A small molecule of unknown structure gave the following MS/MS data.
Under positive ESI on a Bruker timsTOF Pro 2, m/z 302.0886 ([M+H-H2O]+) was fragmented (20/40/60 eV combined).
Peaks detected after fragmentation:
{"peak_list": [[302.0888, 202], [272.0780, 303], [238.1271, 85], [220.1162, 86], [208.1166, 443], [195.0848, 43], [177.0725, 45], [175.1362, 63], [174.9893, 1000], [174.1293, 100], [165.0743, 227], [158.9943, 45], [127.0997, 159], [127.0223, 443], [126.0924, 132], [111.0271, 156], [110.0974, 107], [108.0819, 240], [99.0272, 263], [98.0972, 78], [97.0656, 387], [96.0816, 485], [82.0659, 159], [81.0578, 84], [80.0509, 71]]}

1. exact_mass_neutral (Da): 319.0912
2. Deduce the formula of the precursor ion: C13H20NO3S2+
3. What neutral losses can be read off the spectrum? CH2O (formaldehyde) to 272.0780
4. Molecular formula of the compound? C13H21NO4S2
5. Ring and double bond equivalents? 4
6. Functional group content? alcohol, sulfonamide, thiophene
7. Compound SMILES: Cc1cc(S(=O)(=O)N(C)CC2(O)CCOCC2)sc1C
